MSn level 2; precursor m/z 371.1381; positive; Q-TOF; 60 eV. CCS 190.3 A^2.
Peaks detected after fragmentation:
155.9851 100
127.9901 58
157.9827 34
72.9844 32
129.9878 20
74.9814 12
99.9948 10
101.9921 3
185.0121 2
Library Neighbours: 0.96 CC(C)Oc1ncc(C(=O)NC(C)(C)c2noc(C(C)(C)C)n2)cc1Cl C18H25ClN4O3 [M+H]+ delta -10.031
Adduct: [M+H]+
Candidate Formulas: C15H22N4O5S (-0.7 ppm), C17H23ClN2O5 (+3.4 ppm), C20H28Cl2S (+5.3 ppm); 107 CHNOPSFCl formulas within 10 ppm
Formula: C17H23ClN2O5
Fragments: 155.9851 C6H3ClNO2+; 127.9901 C5H3ClNO+; 99.9948 C4H3ClN+
Name: 3-{1-[5-chloro-6-(propan-2-yloxy)pyridin-3-yl]-N-(oxan-4-yl)formamido}propanoic acid
Smiles: CC(C)Oc1ncc(C(=O)N(CCC(=O)O)C2CCOCC2)cc1Cl
